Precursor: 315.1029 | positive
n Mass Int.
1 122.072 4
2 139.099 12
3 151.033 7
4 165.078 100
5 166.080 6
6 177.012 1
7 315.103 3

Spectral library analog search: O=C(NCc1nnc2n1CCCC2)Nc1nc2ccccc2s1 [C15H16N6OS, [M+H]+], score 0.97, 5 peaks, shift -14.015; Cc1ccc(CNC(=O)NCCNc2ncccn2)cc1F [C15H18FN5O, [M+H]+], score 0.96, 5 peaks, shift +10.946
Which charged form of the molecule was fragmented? [M+H]+
Theoretical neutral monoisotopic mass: 314.0950
What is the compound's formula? C14H14N6OS
Substance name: 1-(1,3-benzothiazol-2-yl)-3-({5H,6H,7H-pyrrolo[2,1-c][1,2,4]triazol-3-yl}methyl)urea
Suggested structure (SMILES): O=C(NCc1nnc2n1CCC2)Nc1nc2ccccc2s1
MS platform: Bruker timsTOF Pro 2
Energy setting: 20 eV
Collision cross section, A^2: 176.9
